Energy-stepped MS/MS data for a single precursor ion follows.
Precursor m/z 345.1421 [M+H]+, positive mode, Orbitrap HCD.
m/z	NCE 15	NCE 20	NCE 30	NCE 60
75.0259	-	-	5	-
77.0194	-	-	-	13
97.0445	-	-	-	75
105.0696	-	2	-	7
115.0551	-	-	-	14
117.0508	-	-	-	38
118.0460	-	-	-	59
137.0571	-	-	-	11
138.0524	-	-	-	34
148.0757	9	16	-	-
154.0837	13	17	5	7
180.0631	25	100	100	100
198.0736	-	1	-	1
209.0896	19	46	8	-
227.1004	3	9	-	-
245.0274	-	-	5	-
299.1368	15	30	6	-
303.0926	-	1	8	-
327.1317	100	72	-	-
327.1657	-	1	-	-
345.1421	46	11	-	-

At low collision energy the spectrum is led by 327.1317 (C16H18F3N2O2+); at high energy, 180.0631 (C7H9F3NO+) takes over.
1. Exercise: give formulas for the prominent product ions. 327.1317 C16H18F3N2O2+, 299.1368 C15H18F3N2O+, 209.0896 C8H12F3N2O+, 180.0631 C7H9F3NO+, 154.0837 C6H11F3N+, 148.0757 C9H10NO+, 138.0524 C5H7F3N+, 137.0571 C6H8F3+
2. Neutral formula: C16H19F3N2O3
3. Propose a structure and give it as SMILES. O=C(O)C(CNC(=O)N1CCC(C(F)(F)F)CC1)c1ccccc1
